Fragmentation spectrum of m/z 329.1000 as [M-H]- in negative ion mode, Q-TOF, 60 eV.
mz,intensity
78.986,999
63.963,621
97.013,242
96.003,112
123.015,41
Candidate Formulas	C14H22N2O3S2 (+0.3 ppm), C12H22ClF2N2O2P (-0.8 ppm), C12H23ClO8 (-2.6 ppm), C19H19FO2S (-5.2 ppm); 71 CHNOPSFCl formulas within 10 ppm
Formula	C14H22N2O3S2
Fragments	123.015 C6H5NS-; 97.013 C5H5S-; 96.003 C5H4S-; 78.986 CH3O2S-; 63.963 O2S-
Smiles	Cc1ccsc1CNC(=O)N1CCCC(S(C)(=O)=O)CC1
